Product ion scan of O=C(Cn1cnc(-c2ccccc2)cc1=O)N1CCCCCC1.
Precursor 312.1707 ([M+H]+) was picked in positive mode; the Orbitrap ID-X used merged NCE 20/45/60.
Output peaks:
55.0176 16 C3H3O+
98.0961 58 C6H12N+
105.0332 17
105.0443 19
112.1118 10 C7H14N+
203.0814 7 C11H11N2O2+
213.0659 9 C12H9N2O2+
312.1709 100 C18H22N3O2+
